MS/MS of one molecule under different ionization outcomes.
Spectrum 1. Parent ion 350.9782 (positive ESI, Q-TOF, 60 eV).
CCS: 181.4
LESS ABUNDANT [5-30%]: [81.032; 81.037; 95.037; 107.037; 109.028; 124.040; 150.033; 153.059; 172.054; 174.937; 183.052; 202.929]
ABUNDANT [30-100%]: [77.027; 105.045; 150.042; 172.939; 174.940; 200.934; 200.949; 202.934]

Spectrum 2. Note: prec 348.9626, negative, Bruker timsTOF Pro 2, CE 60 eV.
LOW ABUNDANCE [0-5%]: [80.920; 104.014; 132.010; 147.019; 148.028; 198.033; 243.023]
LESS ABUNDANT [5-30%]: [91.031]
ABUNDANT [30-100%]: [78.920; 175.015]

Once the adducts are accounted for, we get 349.9709 from 350.9782 as [M+H]+; 349.9699 from 348.9626 as [M-H]-.
formula	C14H8BrFN2O3
fragments	from the [M-H]- precursor, 175.015 C8H3N2O3-, 148.028 C7H4N2O2-, 147.019 C7H3N2O2-, 78.920 Br-
smiles	O=C(Nc1ccc2oc(=O)[nH]c2c1)c1cc(F)cc(Br)c1
